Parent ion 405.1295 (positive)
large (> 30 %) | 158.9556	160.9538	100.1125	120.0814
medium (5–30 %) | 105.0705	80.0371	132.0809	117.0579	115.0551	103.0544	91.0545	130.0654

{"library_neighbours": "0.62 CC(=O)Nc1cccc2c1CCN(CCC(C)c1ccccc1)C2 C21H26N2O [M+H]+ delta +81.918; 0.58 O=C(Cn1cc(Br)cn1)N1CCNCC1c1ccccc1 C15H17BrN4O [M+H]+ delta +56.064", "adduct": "[M+H]+", "formula": "C19H25BrN4O", "fragments": "158.9556 C4H4BrN2+, 132.0809 C9H10N+, 120.0814 C8H10N+, 117.0579 C8H7N+, 115.0551 C9H7+, 105.0705 C8H9+, 100.1125 C6H14N+, 80.0371 C4H4N2+", "diagnostic_ions": "91.0545 = benzyl/tropylium", "smiles": "CC1CCN(C(CNC(=O)Cn2cc(Br)cn2)c2ccccc2)CC1", "instrument": "Bruker timsTOF Pro 2", "collision_energy": "60 eV", "ccs": "192.8"}
